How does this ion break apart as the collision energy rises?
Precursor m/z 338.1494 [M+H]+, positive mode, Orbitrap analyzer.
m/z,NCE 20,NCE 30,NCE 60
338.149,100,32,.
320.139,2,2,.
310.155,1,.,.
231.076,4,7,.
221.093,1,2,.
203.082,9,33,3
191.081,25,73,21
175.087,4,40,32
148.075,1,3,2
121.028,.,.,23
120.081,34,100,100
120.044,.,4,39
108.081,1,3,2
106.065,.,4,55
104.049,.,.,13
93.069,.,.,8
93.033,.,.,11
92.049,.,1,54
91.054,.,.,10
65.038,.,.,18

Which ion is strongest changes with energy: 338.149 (C19H20N3O3+) at the low end, 120.081 (C8H10N+) at the high end.
Formula: C19H19N3O3
Smiles: CCc1nnc(-c2cccc(OCC(=O)Nc3ccccc3C)c2)o1
